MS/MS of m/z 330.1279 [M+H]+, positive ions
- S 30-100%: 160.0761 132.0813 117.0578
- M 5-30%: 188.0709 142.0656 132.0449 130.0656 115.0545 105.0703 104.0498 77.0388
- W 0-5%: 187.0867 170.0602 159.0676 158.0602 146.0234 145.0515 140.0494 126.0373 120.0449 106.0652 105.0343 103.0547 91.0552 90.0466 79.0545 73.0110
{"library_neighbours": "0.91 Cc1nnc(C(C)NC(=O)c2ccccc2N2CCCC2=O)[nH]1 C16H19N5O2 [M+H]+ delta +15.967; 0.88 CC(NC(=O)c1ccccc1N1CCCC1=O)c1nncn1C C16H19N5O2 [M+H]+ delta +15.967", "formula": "C17H19N3O2S", "fragments": "160.0761 C10H10NO+, 132.0813 C9H10N+, 130.0656 C9H8N+, 117.0578 C8H7N+, 115.0545 C9H7+", "diagnostic_ions": "77.0388 = phenyl", "smiles": "Cc1cnc(C(C)NC(=O)c2ccccc2N2CCCC2=O)s1", "instrument": "Bruker timsTOF Pro 2", "collision_energy": "60 eV", "ccs": "172.0"}
